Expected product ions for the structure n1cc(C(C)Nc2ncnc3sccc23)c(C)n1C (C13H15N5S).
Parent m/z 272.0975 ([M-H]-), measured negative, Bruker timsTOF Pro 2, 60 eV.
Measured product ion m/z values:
65.0139;0.06
81.9750;0.09
89.0145;0.19
91.0315;0.06
92.0270;0.04
93.0445;0.04 C5H5N2-
95.0613;0.03 C5H7N2-
95.9914;0.19
96.9999;0.03
106.0415;0.03
121.9933;0.12
148.0004;0.06
149.0160;0.06
149.0198;0.07
150.0125;1.00 C6H4N3S-
214.0306;0.03
